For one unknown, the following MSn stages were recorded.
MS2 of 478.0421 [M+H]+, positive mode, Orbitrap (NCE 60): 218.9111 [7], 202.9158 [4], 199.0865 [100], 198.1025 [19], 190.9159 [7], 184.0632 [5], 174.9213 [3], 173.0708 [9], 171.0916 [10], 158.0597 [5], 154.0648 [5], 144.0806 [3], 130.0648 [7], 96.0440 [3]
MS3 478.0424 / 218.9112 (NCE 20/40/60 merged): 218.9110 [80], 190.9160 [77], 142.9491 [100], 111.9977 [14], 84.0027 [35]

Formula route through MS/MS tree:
C20H21BrN3O4S+, minus C14H17N3O2 gives C6H4BrO2S+
Molecular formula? C20H20BrN3O4S
Canonical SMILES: CCOc1ccc(Br)cc1S(=O)(=O)NCCn1nc(-c2ccccc2)ccc1=O
